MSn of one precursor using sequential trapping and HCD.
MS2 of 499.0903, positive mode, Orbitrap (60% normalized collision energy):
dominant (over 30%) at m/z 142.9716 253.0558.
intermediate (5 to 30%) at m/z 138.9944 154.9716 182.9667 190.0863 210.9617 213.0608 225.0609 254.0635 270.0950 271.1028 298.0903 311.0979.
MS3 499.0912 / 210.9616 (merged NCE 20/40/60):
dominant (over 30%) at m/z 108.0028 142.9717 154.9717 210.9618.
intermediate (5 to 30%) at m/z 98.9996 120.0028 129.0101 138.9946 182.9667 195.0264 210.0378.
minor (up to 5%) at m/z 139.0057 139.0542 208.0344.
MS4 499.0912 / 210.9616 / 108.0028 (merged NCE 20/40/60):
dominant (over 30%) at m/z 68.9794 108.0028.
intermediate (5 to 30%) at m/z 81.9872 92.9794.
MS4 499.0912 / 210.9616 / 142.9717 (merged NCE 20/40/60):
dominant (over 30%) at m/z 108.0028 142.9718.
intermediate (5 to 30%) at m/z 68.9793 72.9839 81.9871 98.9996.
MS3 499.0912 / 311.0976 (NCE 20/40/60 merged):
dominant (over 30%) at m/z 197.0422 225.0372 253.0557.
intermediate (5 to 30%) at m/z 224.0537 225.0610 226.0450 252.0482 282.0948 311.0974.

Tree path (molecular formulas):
C25H24ClN2O3S2+, minus C16H20N2OS gives C9H4ClO2S+, minus C3ClO2 gives C6H4S+
C25H24ClN2O3S2+, minus C16H20N2OS gives C9H4ClO2S+, minus C3O2 gives C6H4ClS+
Question: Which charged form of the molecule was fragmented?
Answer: [M+H]+
Question: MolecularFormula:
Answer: C25H23ClN2O3S2
Question: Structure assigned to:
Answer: GNE-140
Question: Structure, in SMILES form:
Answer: O=C1NC(c2ccc(N3CCOCC3)cc2)(c2ccsc2)CC(O)=C1Sc1ccccc1Cl
